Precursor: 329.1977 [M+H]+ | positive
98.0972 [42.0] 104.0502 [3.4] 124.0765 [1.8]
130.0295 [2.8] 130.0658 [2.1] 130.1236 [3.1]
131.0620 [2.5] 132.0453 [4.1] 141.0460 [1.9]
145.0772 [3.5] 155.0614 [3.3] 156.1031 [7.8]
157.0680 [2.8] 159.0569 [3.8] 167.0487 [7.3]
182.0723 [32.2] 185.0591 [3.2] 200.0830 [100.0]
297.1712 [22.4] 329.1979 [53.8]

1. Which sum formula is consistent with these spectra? C18H24N4O2
2. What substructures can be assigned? methoxy; urea; benzene ring; piperidine; pyrazole
3. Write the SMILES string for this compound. COC1(C)CCCN(C(=O)Nc2cn(C)nc2-c2ccccc2)C1
4. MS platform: Bruker timsTOF Pro 2
5. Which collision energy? 20/40/60 eV combined
6. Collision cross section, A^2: 178.9
